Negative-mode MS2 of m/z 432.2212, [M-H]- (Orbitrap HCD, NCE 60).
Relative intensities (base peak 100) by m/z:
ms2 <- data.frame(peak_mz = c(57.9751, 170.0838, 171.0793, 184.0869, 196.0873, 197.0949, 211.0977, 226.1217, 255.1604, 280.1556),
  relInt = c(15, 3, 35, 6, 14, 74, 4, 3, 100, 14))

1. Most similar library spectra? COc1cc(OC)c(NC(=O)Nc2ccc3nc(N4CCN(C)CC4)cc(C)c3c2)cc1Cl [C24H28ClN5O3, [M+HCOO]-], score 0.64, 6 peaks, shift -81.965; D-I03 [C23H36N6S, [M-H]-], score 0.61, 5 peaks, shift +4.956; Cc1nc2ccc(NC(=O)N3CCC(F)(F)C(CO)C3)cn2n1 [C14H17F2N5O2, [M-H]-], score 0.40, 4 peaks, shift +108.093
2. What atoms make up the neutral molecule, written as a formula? C25H31N5S
3. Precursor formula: C25H30N5S-
4. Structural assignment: Cc1cccc(CCNC(=S)Nc2ccc3nc(N4CCN(C)CC4)cc(C)c3c2)c1
5. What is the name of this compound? 3-[4-METHYL-2-(4-METHYLPIPERAZIN-1-YL)QUINOLIN-6-YL]-1-[2-(3-METHYLPHENYL)ETHYL]THIOUREA
